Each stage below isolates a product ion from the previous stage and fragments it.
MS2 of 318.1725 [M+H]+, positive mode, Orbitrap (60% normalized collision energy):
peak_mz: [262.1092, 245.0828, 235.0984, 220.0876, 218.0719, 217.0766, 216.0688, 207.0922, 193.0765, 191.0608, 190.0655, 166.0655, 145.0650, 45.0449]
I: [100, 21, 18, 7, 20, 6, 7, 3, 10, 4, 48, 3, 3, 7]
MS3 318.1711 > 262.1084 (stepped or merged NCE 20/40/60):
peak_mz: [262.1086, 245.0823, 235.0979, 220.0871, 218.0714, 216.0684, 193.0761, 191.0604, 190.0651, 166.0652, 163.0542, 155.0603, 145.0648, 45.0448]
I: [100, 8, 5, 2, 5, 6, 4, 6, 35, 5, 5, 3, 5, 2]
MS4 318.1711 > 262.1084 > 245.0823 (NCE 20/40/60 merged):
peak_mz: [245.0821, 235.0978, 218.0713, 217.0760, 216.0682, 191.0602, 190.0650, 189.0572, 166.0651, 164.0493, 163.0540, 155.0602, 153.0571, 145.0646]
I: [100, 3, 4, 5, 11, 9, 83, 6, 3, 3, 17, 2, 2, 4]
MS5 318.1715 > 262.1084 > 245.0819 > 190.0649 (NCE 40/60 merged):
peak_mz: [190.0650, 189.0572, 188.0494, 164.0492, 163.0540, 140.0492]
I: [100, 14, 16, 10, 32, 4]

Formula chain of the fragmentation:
C19H20N5+ -(C4H8)-> C15H12N5+ -(H3N)-> C15H9N4+ -(CHN3)-> C14H8N+
Q: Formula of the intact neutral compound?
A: C19H19N5
Q: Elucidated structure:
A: CC(C)(C)n1nc(-c2cccc3ccccc23)c2c(N)ncnc21
